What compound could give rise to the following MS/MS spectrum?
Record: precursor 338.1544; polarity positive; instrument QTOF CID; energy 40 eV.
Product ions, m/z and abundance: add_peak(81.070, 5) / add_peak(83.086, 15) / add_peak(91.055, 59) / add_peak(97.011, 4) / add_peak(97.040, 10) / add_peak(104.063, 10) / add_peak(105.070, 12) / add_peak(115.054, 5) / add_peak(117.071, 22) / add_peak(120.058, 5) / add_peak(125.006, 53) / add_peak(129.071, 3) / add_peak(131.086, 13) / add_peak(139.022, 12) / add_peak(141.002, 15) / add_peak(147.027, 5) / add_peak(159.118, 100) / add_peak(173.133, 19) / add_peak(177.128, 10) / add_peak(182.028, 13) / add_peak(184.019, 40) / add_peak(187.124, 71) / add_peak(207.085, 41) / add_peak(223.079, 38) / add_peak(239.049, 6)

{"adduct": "[M+NH4]+", "fragments": "159.118 C12H15+; 125.006 C6H5OS+; 91.055 C7H7+", "formula": "C16H20N2O3S", "rdbe": "8", "groups": "sulfone; benzene ring", "smiles": "c1(C)nonc1CS(=O)(=O)c1ccc(C2CCCCC2)cc1"}
